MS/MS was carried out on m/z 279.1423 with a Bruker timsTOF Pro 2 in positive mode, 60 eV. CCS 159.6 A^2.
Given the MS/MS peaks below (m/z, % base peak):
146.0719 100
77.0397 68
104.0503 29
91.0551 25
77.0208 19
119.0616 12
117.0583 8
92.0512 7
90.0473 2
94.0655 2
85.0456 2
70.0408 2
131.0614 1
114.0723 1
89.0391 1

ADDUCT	[M+H]+
FORMULA	C14H16F2N4
SMILES	CC(NCc1nncn1-c1ccccc1)C1CC1(F)F
